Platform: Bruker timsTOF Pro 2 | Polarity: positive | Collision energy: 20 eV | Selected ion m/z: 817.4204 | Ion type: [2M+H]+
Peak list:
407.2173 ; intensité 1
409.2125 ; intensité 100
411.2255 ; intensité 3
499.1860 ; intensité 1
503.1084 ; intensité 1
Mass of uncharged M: 408.2049
Which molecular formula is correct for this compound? C24H28N2O4
